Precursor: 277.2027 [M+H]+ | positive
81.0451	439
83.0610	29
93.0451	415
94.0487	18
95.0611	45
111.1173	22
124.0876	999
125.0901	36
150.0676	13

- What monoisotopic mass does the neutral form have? 276.1950
- Formula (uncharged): C15H24N4O
- Top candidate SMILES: CC1CCCC(C)C1NC(=O)N(C)Cc1cnccn1
- MS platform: Bruker timsTOF Pro 2
- Which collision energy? 40 eV
- CCS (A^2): 166.1
